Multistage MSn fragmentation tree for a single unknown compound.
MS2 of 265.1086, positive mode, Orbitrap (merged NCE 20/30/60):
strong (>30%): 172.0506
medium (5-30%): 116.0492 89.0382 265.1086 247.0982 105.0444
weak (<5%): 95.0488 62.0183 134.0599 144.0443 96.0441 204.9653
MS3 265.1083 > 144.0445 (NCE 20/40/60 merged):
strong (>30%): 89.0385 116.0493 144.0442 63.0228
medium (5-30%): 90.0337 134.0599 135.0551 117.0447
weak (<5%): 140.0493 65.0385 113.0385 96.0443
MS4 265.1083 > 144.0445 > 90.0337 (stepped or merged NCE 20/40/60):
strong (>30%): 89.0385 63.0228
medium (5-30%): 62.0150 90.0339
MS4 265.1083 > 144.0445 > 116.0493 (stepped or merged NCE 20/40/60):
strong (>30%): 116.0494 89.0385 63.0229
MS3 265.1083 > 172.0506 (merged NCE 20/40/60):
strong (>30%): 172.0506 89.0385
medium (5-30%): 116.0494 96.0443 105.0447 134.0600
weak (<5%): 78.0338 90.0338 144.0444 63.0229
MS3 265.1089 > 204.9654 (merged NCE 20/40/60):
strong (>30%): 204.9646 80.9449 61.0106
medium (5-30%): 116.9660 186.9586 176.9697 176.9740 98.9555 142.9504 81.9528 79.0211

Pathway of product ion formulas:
C15H13N4O+ -(C6H7N)-> C9H6N3O+
Adduct	[M+H]+
Formula	C15H12N4O
Smiles	C(=O)(Nc1ccccc1)c1cn[nH]c1-c1ccccn1
